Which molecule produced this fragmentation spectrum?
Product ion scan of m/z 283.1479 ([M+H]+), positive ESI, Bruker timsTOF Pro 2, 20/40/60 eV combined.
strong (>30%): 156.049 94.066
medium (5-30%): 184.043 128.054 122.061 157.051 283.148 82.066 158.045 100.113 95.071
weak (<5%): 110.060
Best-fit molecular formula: C14H22N2O2S
Translate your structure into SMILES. CC(C)N(C(=O)C1CSC2(C)CCC(=O)N12)C1CC1
